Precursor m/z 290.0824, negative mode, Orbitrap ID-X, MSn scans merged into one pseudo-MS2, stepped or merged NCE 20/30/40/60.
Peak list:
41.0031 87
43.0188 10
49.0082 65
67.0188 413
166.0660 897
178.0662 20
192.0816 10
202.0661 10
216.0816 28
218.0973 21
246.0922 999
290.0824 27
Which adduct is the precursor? [M-H]-. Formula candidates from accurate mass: C18H13NO3 (+0.5 ppm), C7H18FN3O6S (-1.2 ppm), C11H13N7OS (-1.9 ppm), C9H19ClFNO6 (+4.1 ppm), C8H19FNO7P (+4.7 ppm); 21 CHNOPSFCl formulas within 5 ppm. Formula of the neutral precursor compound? C18H13NO3. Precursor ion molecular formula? C18H12NO3-. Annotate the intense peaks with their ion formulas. 246.0922 C17H12NO-, 166.0660 C12H8N-, 67.0188 C4H3O-, 49.0082 C4H-. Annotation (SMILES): c12ccccc1nc1c(c2C(=O)O)CCC1=Cc1ccco1.
